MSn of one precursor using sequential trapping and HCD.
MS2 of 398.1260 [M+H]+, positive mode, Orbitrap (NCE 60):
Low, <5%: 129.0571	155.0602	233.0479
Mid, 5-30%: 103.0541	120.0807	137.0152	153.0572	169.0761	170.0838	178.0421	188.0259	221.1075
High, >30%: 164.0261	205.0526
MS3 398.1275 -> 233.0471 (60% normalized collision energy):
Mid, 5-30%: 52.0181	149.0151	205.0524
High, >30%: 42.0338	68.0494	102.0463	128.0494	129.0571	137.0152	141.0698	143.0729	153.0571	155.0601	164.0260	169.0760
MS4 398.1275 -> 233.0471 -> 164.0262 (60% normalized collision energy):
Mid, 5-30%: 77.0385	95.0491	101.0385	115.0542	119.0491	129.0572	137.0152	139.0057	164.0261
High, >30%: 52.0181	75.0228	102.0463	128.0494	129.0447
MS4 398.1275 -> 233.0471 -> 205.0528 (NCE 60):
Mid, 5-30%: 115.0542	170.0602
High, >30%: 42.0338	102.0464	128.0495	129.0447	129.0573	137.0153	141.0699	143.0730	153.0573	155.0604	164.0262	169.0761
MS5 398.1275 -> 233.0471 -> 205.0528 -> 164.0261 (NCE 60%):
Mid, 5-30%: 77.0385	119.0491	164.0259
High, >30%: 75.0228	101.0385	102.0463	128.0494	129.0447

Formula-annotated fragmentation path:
C21H21ClN3O3+ -(C9H11NO2)-> C12H10ClN2O+ -(CO)-> C11H10ClN2+ -(C2H3N)-> C9H7ClN+
Question: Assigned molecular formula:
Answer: C21H20ClN3O3
Question: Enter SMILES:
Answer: Cc1[nH]nc(-c2ccc(Cl)cc2)c1CC(=O)NC(Cc1ccccc1)C(=O)O
